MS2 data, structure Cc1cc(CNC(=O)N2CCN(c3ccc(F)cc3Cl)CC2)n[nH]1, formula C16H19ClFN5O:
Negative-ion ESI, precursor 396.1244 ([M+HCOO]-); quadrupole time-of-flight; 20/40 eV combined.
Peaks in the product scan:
136.051 (83, C6H6N3O-), 213.060 (4, C10H11ClFN2-), 350.119 (100, C16H18ClFN5O-)
